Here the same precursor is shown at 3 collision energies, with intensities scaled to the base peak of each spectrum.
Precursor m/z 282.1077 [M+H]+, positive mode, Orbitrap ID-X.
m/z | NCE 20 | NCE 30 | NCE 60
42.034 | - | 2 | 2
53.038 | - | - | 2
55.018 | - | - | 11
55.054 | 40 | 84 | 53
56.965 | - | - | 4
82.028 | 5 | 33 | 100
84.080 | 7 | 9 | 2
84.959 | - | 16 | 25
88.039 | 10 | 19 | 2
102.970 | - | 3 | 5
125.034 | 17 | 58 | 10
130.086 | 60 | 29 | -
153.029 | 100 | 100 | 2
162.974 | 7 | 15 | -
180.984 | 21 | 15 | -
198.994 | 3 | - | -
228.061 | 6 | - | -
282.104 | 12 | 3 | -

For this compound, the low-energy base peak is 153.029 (C6H5N2O3+) and the high-energy base peak is 82.028 (C4H4NO+).
Fragmentation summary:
153.029 C6H5N2O3+, 130.086 C6H12NO2+, 125.034 C5H5N2O2+, 88.039 C3H6NO2+, 82.028 C4H4NO+, 55.054 C4H7+
Which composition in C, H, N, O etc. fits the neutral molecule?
C12H15N3O5
Canonical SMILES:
O=C(O)CN(CC1CC1)C(=O)Cn1ccc(=O)[nH]c1=O
